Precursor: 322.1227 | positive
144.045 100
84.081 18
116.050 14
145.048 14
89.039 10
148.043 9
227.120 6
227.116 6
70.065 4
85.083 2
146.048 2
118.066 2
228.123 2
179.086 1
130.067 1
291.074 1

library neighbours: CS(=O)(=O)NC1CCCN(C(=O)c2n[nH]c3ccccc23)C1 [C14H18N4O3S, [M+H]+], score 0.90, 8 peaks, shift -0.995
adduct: [M+H]+
neutral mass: 321.1147
formula: C15H19N3O3S
fragments: 227.116 C14H15N2O+, 148.043 C5H10NO2S+, 144.045 C9H6NO+, 116.050 C8H6N+, 84.081 C5H10N+, 70.065 C4H8N+
diagnostic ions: 70.065 = pyrrolinium (proline/pyrrolidine immonium)
smiles: CNS(=O)(=O)CC1CCCN1C(=O)c1cc2ccccc2[nH]1
instrument: Bruker timsTOF Pro 2
collision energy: 40 eV
ccs: 172.4
